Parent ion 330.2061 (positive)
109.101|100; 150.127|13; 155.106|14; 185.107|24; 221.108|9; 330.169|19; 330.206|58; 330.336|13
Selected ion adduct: [M+H]+. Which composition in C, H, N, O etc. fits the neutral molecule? C20H27NO3. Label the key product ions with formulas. 155.106 C9H15O2+; 150.127 C10H16N+; 109.101 C8H13+. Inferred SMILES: CCCCc1ccc(NC(=O)C23CCC(C)(C(=O)O2)C3(C)C)cc1. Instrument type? Orbitrap ID-X. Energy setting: 20% (normalized).
